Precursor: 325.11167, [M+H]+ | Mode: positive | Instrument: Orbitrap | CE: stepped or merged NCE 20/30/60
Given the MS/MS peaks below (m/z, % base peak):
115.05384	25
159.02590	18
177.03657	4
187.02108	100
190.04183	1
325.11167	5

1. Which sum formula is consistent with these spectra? C17H16N4OS
2. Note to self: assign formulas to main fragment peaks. 187.02108 C11H7OS+, 159.02590 C10H7S+
3. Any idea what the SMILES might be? O=C(c1ccc(-c2ccsc2)cc1)N1CCC(n2ccnn2)C1
